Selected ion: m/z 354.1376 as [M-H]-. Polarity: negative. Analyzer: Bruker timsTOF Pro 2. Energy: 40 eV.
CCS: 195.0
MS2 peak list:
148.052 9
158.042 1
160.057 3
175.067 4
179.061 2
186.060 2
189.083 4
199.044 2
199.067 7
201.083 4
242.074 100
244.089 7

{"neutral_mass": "355.1445", "precursor_ion": "C18H17FN5O2-", "fragments": "244.089 C13H11FN3O-, 199.067 C12H8FN2-, 148.052 C7H6N3O-", "formula": "C18H18FN5O2", "rdbe": "12", "groups": "amide; benzene ring; pyrazole; aryl fluoride", "smiles": "Cc1nn(-c2ccc(F)cc2)c(C)c1C(=O)NCc1nc(C2CC2)no1", "name": "N-[(3-cyclopropyl-1,2,4-oxadiazol-5-yl)methyl]-1-(4-fluorophenyl)-3,5-dimethyl-1H-pyrazole-4-carboxamide"}
